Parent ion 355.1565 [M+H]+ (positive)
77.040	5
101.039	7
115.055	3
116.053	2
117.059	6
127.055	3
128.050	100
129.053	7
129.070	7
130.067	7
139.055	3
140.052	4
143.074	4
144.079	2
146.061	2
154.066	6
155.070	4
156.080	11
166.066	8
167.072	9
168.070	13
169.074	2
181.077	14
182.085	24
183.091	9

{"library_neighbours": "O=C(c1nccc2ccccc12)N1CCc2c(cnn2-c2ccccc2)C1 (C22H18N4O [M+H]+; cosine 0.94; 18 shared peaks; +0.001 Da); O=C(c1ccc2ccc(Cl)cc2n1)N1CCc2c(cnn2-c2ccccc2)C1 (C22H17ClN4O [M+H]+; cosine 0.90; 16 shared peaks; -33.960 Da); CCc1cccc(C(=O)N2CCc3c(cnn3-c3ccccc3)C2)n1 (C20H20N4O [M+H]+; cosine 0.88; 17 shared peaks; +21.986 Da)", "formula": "C22H18N4O", "groups": "amide, benzene ring, pyridine, pyrazole", "smiles": "O=C(c1ccc2ccccc2n1)N1CCc2c(cnn2-c2ccccc2)C1", "instrument": "Bruker timsTOF Pro 2", "collision_energy": "60 eV", "ccs": "192.0"}
